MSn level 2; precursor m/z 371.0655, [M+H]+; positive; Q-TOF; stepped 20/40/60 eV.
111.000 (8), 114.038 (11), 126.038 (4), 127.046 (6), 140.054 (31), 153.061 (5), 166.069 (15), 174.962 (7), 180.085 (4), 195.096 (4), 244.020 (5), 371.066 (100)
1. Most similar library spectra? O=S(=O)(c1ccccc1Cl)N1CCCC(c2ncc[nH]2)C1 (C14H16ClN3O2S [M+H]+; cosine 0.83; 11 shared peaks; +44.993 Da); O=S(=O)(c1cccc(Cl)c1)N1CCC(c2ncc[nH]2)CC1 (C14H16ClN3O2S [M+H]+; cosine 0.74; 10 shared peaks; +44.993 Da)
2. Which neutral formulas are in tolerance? C16H19ClN2O2S2 (+1.6 ppm), C12H12F2N8S2 (-3.3 ppm), C10H15ClF4N2O6 (+7.4 ppm); 181 CHNOPSFCl formulas within 10 ppm
3. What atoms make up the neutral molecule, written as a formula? C16H19ClN2O2S2
4. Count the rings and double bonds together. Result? 8
5. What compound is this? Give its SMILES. Cc1nc(C2CCCN(S(=O)(=O)c3ccccc3Cl)C2)sc1C
